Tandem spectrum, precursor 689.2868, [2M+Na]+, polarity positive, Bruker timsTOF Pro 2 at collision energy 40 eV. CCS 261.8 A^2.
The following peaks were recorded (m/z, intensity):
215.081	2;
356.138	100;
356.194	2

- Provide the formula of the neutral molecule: C17H20FN3O3
- What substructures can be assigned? amide, phenol, benzene ring, pyrimidine, aryl fluoride
- Compound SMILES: Cc1nc(C(C)(C)C)[nH]c(=O)c1C(=O)NCc1ccc(O)c(F)c1
